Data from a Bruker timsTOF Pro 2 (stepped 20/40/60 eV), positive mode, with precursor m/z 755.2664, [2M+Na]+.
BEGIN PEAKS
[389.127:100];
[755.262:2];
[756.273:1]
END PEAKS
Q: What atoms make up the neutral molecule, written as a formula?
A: C21H19FN2O3
Q: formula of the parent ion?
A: C42H38F2N4NaO6+
Q: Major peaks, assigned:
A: 389.127 C21H19FN2NaO3+
